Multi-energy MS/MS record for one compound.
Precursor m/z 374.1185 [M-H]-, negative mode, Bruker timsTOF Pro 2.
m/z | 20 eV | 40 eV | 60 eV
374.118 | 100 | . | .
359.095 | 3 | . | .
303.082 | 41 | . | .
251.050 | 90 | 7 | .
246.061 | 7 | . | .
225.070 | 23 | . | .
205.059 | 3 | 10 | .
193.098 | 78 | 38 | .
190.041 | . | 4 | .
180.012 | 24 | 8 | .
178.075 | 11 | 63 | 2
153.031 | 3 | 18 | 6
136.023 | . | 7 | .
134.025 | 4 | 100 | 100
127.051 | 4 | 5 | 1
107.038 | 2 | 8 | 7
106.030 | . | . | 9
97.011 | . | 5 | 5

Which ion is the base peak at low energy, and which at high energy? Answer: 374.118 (C18H20N3O4S-) and 134.025 (C7H4NO2-), respectively.
Formula: C18H21N3O4S
Smiles: COc1ccc(NC(=O)CN(C)C(=O)CNC(=O)c2ccc(C)s2)cc1
